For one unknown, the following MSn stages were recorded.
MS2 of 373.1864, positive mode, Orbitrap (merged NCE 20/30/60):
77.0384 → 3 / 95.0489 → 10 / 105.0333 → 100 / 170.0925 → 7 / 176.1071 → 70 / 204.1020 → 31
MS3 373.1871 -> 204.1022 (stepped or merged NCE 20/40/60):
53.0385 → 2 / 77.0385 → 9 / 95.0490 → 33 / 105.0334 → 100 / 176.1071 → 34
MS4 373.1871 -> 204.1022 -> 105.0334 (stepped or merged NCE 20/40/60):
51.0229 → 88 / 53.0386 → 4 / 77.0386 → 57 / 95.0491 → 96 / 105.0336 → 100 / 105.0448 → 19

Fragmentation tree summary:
C19H25N4O4+ -(C7H11N3O2)-> C12H14NO2+ -(C5H9NO)-> C7H5O+
1. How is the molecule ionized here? [M+H]+
2. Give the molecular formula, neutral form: C19H24N4O4
3. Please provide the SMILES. CC(C)C(NC(=O)c1ccccc1)C(=O)NCc1cc(=O)n(C)c(=O)n1C
